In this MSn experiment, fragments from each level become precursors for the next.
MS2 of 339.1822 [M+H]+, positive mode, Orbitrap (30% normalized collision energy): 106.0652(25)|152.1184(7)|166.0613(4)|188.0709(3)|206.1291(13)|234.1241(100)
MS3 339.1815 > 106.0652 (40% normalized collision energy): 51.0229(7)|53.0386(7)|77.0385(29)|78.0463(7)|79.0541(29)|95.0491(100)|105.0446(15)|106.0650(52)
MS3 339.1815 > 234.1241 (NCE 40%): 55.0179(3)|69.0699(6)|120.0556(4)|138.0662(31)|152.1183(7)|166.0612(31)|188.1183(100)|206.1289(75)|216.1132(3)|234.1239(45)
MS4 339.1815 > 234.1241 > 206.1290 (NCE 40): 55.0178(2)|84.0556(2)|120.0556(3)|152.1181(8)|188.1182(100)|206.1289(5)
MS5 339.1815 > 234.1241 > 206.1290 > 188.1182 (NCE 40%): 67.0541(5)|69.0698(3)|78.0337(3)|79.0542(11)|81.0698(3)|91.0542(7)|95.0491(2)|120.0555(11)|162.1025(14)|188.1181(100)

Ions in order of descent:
C19H23N4O2+ -(C12H15N3O2)-> C7H8N+
C19H23N4O2+ -(C7H7N)-> C12H16N3O2+ -(CO)-> C11H16N3O+ -(H2O)-> C11H14N3+
{"formula": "C19H22N4O2", "name": "N-(5-cyclopentyl-1H-pyrazol-3-yl)-5-oxo-1-phenylpyrrolidine-3-carboxamide", "smiles": "C(=O)(Nc1cc(C2CCCC2)[nH]n1)C1CC(=O)N(c2ccccc2)C1"}
